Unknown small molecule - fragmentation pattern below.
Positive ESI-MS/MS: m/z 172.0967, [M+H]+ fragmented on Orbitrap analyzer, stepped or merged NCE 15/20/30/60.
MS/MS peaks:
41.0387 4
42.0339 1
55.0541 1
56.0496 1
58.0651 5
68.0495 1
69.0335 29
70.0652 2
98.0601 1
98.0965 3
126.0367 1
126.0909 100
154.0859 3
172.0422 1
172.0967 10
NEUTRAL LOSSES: CH2O2 (formic acid (or H2O + CO)) to 126.0909
FORMULA: C8H13NO3
SMILES: C(CC)(C(=O)O)N1CCCC1=O
NAME: 2-(2-oxopyrrolidin-1-yl)butanoic Acid
